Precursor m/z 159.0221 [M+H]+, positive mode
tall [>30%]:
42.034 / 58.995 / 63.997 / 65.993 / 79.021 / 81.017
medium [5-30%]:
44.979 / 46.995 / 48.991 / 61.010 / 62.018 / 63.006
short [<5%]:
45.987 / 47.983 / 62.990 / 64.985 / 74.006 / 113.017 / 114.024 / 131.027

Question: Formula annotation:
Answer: C5H6N2O2S
Question: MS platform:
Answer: Orbitrap ID-X
Question: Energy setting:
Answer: NCE 60%
